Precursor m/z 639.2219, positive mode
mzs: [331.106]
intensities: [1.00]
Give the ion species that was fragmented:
[2M+Na]+
What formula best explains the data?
C18H16N2O3
MS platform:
Bruker timsTOF Pro 2
CE:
40 eV
Collision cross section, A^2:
255.9
